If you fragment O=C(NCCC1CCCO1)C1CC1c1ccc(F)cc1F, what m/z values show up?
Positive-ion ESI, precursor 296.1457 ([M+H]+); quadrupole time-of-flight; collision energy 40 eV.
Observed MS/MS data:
153.052 100 <C9H7F2+> | 181.046 81 <C10H7F2O+> | 163.036 80 <C10H5F2+> | 133.045 42 <C9H6F+> | 127.036 22 <C7H5F2+> | 81.070 14 <C6H9+> | 151.036 10 <C9H5F2+> | 116.107 10 <C6H14NO+> | 161.040 8 | 79.055 8 <C6H7+> | 198.073 4 <C10H10F2NO+> | 180.038 3 <C10H6F2O+>
CCS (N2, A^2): 169.4
